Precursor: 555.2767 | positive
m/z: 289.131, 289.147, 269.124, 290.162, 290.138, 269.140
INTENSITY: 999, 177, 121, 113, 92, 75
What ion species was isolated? [2M+Na]+. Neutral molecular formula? C14H19FN2O2. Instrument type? Bruker timsTOF Pro 2. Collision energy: stepped 20/40/60 eV. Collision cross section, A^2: 233.1.
